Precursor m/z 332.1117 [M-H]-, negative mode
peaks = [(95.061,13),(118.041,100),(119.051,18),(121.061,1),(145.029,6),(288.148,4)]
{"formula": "C15H18F3NO4", "smiles": "O=C(NC(CO)c1ccccc1C(F)(F)F)C1(O)CCOCC1", "instrument": "Bruker timsTOF Pro 2", "collision_energy": "40 eV", "ccs": "190.4"}
